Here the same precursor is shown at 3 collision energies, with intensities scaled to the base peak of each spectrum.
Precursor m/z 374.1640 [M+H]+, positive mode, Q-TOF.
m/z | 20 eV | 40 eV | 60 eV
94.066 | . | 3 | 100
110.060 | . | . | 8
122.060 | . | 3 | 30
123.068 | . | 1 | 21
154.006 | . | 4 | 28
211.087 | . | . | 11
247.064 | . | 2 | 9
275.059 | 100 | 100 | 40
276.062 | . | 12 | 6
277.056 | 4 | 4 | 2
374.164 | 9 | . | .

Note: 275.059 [C14H12ClN2O2+] is the top peak at low CE, replaced by 94.066 [C6H8N+] once the energy is high.
{"fragments": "275.059 C14H12ClN2O2+; 211.087 C13H11N2O+; 154.006 C7H5ClNO+; 122.060 C7H8NO+; 94.066 C6H8N+", "formula": "C20H24ClN3O2", "smiles": "CC1CCCCN1C(=O)c1ccc(NCc2ccn(C)c(=O)c2)cc1Cl", "name": "4-({[3-chloro-4-(2-methylpiperidine-1-carbonyl)phenyl]amino}methyl)-1-methyl-1,2-dihydropyridin-2-one"}
